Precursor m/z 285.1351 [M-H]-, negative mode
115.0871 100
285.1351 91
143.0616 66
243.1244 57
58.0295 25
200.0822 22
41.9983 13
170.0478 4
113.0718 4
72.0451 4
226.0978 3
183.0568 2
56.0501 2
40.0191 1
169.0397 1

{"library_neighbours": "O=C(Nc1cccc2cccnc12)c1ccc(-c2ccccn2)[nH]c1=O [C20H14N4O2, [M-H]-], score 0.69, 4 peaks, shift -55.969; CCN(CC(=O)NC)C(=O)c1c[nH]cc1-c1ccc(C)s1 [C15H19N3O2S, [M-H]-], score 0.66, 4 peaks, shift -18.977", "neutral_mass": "286.1430", "candidate_formulas": "C12H22ClF3N2 (+0.1 ppm), C15H18N4O2 (-2.1 ppm), C12H24F2O3S (+3.3 ppm), C8H18N10S (-4.5 ppm); 12 CHNOPSFCl formulas within 5 ppm", "formula": "C15H18N4O2", "precursor_ion": "C15H17N4O2-", "smiles": "CC(=O)NCCN(C)C(=O)c1ccccc1-c1ncc[nH]1", "instrument": "Orbitrap ID-X", "collision_energy": "NCE 20/30/60 merged"}
